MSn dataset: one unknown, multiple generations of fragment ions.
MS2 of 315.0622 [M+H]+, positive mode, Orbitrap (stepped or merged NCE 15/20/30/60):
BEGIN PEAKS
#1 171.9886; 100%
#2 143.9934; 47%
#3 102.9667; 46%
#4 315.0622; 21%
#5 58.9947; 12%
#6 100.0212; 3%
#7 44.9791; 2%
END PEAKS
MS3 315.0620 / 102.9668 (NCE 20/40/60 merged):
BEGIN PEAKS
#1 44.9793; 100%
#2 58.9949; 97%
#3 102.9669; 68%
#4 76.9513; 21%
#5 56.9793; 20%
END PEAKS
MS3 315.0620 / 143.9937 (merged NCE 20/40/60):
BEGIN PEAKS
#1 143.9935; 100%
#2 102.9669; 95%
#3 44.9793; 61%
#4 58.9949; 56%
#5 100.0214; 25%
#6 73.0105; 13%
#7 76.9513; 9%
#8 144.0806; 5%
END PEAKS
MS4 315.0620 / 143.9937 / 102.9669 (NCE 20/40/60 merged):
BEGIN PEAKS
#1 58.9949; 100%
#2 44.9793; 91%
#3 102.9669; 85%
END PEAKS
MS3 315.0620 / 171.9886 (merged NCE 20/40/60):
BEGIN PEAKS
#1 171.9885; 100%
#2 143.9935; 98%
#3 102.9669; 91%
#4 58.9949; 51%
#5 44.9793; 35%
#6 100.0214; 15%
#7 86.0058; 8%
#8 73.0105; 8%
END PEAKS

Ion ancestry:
C16H15N2OS2+, minus C11H9NO gives C5H6NS2+, minus C2H3N gives C3H3S2+
C16H15N2OS2+, minus C10H9N gives C6H6NOS2+
Formula	C16H14N2OS2
Smiles	Cc1csc(SCC(=O)Nc2ccc3ccccc3c2)n1
